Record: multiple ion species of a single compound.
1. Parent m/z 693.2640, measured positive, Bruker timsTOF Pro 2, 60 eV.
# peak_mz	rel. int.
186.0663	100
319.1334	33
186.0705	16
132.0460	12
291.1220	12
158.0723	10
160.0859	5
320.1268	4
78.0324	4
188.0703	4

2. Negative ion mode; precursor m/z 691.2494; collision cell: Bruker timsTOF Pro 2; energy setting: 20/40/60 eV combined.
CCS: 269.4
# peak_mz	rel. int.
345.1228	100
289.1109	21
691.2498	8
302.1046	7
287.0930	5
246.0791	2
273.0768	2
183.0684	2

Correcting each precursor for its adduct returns 346.1284 from 693.2640 as [2M+H]+, 346.1283 from 691.2494 as [2M-H]-.
formula	C17H14N8O
fragments	from the [2M+H]+ precursor, 186.0663 C10H8N3O+; 160.0859 C9H10N3+; 158.0723 C9H8N3+
smiles	c1cc(NC(=O)c2cccc(-c3n[nH]c(C)n3)c2)cc(-c2nnn[nH]2)c1
name	3-(5-methyl-1H-1,2,4-triazol-3-yl)-N-[3-(1H-1,2,3,4-tetrazol-5-yl)phenyl]benzamide
